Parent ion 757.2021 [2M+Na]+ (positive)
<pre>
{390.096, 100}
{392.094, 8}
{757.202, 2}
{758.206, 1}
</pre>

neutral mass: 367.1054
formula: C18H19F2NO3S
rdbe: 9
instrument: Bruker timsTOF Pro 2
collision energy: 20 eV
ccs: 255.8
